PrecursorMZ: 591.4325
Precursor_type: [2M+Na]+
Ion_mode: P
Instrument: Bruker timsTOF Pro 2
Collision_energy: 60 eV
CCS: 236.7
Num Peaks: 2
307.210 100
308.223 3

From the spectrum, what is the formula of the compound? C14H28N4O2. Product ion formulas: 307.210 C14H28N4NaO2+.
